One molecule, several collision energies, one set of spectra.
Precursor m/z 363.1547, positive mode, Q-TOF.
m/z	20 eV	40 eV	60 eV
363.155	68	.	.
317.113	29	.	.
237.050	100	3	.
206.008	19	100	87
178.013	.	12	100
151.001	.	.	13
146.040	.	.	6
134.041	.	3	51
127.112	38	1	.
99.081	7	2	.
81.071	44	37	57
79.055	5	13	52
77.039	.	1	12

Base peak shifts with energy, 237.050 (C11H10FN2OS+) first, then 178.013 (C9H5FNS+) at the top of the ramp.
Ion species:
[M+H]+
Which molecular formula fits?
C19H23FN2O2S
In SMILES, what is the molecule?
Fc1ccccc1-c1nc(C(=O)N(C)C2CC(OCC)C2(C)C)cs1
State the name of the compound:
N-(3-ethoxy-2,2-dimethylcyclobutyl)-2-(2-fluorophenyl)-N-methyl-1,3-thiazole-4-carboxamide
